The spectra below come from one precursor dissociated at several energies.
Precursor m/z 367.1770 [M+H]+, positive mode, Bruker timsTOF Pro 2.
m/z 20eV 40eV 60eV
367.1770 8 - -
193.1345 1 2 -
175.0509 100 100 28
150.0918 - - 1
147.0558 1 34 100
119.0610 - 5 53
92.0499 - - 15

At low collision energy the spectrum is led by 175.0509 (C9H7N2O2+); at high energy, 147.0558 (C8H7N2O+) takes over.
Major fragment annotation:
175.0509 C9H7N2O2+, 147.0558 C8H7N2O+, 119.0610 C7H7N2+, 92.0499 C6H6N+
Predicted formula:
C20H22N4O3
Any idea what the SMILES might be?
COc1cccc(N2CCN(C(=O)c3ccc4[nH]c(=O)n(C)c4c3)CC2)c1
